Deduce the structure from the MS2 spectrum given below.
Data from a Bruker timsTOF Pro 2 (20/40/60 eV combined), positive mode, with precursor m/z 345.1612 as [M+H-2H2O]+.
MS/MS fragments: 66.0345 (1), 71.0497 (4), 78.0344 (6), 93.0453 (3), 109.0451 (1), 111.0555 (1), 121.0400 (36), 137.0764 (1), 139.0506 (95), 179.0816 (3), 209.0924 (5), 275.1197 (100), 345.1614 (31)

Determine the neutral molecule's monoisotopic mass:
380.1736
Calculated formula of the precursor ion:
C22H21N2O2+
Interpreted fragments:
275.1197 C18H15N2O+, 139.0506 C6H7N2O2+, 121.0400 C6H5N2O+, 78.0344 C5H4N+
m/z 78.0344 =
C5H4N+
For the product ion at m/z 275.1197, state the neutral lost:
C4H6O
What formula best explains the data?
C22H24N2O4
What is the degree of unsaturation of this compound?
12
Please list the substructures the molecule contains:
carboxylic acid, amide, lactam, benzene ring
Compound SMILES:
Cc1ccccc1C(CC(=O)O)NC(=O)CCN1C(=O)CCc2ccccc21
